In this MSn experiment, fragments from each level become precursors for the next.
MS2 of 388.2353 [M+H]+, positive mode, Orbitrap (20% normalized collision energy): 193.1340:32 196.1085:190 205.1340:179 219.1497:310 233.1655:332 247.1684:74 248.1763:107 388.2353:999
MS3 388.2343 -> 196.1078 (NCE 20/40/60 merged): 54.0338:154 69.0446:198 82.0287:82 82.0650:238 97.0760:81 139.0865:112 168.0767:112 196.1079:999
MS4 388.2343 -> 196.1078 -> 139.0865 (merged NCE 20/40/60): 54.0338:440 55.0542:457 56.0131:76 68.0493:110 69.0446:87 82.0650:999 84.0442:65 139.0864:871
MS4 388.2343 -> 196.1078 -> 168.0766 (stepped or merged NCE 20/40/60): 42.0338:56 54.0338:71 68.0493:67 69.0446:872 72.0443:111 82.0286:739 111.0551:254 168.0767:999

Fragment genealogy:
C20H30N5O3+ -(C11H16N2O)-> C9H14N3O2+ -(C2H3NO)-> C7H11N2O+
C20H30N5O3+ -(C11H16N2O)-> C9H14N3O2+ -(C2H4)-> C7H10N3O2+
Proposed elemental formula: C20H29N5O3. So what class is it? Piperazines. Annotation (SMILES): COc1ccccc1N1CCN(CCCNc2cc(=O)n(C)c(=O)n2C)CC1. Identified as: urapidil.
